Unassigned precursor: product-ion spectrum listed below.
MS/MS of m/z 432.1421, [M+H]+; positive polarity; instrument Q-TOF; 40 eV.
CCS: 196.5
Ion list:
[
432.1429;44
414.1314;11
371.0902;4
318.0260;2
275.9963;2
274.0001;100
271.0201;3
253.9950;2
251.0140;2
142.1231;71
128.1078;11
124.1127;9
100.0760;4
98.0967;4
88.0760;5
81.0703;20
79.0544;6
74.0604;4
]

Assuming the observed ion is [M+H]+, M is 432.1421 - 1.0073 = 431.1348 Da.
formula_candidates=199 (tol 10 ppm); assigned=C18H21ClF3N5O2; error=+2.9 ppm; rdbe=9
Explaining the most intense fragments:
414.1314 C18H20ClF3N5O+, loss of water (H2O)
274.0001 C10H4ClF3N3O+, loss of C8H18N2O
142.1231 C8H16NO+, loss of C10H6ClF3N4O
128.1078 C7H14NO+, loss of C11H8ClF3N4O
81.0703 C6H9+, loss of C12H13ClF3N5O2
Bond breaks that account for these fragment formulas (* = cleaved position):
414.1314 *CCN1CCCCC1CNC(=O)c1cnn(-c2ncccc2Cl)c1C(F)(F)F
274.0001 *C(=O)c1cnn(-c2ncccc2Cl)c1C(F)(F)F
142.1231 *CC1CCCCN1CCO
128.1078 *C1CCCCN1CCO
ID: O=C(NCC1CCCCN1CCO)c1cnn(-c2ncccc2Cl)c1C(F)(F)F  FORMULA: C18H21ClF3N5O2
